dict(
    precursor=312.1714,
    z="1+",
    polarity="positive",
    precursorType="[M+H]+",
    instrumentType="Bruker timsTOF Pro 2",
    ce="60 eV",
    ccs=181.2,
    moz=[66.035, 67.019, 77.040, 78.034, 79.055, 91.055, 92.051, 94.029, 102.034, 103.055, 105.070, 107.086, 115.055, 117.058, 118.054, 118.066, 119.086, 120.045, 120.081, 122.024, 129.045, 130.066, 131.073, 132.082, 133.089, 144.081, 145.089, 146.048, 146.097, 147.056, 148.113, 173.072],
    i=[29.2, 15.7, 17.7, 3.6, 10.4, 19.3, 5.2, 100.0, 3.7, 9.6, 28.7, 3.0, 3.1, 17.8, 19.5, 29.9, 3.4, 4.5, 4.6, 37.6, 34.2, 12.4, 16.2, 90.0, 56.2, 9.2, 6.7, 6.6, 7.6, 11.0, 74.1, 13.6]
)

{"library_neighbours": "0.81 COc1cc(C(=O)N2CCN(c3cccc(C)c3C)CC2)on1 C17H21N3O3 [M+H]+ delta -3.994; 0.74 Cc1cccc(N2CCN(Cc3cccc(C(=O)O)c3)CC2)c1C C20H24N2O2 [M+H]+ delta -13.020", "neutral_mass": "311.1634", "candidate_formulas": "C10H23ClFN7O (+1.5 ppm), C18H21N3O2 (+2.4 ppm), C14H27ClFNO3 (-7.2 ppm); 24 CHNOPSFCl formulas within 10 ppm", "formula": "C18H21N3O2", "fragments": "148.113 C10H14N+; 133.089 C9H11N+; 132.082 C9H10N+; 129.045 C8H5N2+; 122.024 C6H4NO2+; 118.066 C8H8N+; 94.029 C5H4NO+; 66.035 C4H4N+", "rdbe": "10", "groups": "amide, aniline nitrogen, benzene ring, pyridine, piperazine", "smiles": "Cc1cccc(N2CCN(C(=O)c3cc[nH]c(=O)c3)CC2)c1C", "name": "4-[4-(2,3-dimethylphenyl)piperazine-1-carbonyl]-1,2-dihydropyridin-2-one"}
